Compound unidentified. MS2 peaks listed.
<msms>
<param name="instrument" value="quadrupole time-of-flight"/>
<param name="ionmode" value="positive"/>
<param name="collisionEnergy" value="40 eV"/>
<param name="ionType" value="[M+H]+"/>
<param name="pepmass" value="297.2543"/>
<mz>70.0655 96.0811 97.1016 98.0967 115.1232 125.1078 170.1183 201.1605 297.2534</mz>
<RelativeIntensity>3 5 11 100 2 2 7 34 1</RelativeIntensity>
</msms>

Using [M+H]+, the arithmetic 297.2543 - 1.0073 gives 296.2470 Da for M.
2 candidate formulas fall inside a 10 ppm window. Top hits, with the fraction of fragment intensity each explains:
C17H32N2O2 +2.2 ppm, 100%
C10H29FN8O +7.4 ppm, 1%
Note: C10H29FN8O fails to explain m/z 170.1183, but C17H32N2O2 accounts for it as C9H16NO2+.
Final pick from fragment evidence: C17H32N2O2, at +2.2 ppm, RDBE 3.
Key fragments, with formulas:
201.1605 C10H21N2O2+, loss of C7H12
170.1183 C9H16NO2+, loss of C8H17N
98.0967 C6H12N+, loss of C11H21NO2
97.1016 C7H13+, loss of C10H20N2O2
96.0811 C6H10N+, loss of C11H23NO2
Output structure CCC(OC1CCCC(C)C1)C(=O)NC1CCN(C)CC1, formula C17H32N2O2.
